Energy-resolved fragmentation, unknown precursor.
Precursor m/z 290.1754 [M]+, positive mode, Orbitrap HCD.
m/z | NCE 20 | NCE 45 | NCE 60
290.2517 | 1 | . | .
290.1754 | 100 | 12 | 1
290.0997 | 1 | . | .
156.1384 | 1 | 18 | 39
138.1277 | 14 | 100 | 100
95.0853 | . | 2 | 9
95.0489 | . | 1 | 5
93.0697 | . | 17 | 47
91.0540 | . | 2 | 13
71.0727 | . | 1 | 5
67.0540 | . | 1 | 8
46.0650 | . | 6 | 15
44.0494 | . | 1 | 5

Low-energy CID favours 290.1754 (C17H24NO3+), whereas high-energy CID favours 138.1277 (C9H16N+).
FRAGMENTS: 156.1384 C9H18NO+; 138.1277 C9H16N+; 93.0697 C7H9+; 91.0540 C7H7+; 46.0650 C2H8N+
FORMULA: C17H24NO3+
SMILES: C[N+]1(C)C2CCC1CC(OC(=O)C(O)c1ccccc1)C2
NAME: Methylhomatropine
